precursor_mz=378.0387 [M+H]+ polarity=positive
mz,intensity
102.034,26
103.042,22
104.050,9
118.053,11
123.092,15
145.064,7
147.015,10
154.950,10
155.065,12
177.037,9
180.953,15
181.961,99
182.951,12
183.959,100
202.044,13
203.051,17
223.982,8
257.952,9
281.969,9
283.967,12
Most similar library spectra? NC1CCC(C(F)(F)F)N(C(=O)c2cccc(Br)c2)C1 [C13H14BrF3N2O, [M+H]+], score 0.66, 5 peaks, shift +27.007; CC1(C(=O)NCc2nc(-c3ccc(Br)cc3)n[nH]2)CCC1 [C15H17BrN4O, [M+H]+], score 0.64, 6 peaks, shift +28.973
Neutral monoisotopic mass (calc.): 377.0310
What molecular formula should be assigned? C15H16BrN5S
Structure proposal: Cc1cc(C)n(CCSc2nnc(-c3ccccc3Br)[nH]2)n1
MS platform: Bruker timsTOF Pro 2
CE: 60 eV
CCS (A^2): 174.2
